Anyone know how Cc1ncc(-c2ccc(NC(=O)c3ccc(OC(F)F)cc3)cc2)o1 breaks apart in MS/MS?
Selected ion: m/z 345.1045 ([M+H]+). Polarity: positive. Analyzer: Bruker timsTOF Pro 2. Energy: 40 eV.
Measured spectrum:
116.0501 2
121.0288 14
171.0257 100
235.0871 5
276.0847 3
278.1060 4
303.0950 6
345.1057 15
Collision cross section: 191.7
